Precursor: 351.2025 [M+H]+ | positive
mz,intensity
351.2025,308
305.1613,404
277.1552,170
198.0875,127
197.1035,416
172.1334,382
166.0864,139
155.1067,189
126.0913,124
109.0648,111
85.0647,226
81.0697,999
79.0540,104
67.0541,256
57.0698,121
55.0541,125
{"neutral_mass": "350.1954", "formula": "C17H26N4O4", "precursor_ion": "C17H27N4O4+", "fragments": "305.1613 C15H21N4O3+, 197.1035 C8H13N4O2+, 172.1334 C9H18NO2+, 81.0697 C6H9+, 67.0541 C5H7+", "diagnostic_ions": "57.0698 = butyl cation", "rdbe": "7", "smiles": "CCOC(=O)C1CCC(NC(=O)c2cn(C3CCOCC3)nn2)CC1", "instrument": "Orbitrap ID-X", "collision_energy": "NCE 20/30/60 merged"}
